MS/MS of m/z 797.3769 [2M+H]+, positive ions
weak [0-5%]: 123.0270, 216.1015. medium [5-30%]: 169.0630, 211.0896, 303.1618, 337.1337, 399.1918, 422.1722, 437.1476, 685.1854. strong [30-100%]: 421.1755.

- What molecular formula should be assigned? C22H26N2O5
- Which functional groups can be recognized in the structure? amide; methoxy; benzene ring
- What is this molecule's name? N-[4-(2-methoxyphenoxy)phenyl]-2-[(oxan-4-yl)formamido]propanamide
- Structure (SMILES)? COc1ccccc1Oc1ccc(NC(=O)C(C)NC(=O)C2CCOCC2)cc1
- Instrument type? Bruker timsTOF Pro 2
- CE: 20/40/60 eV combined
- CCS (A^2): 274.0
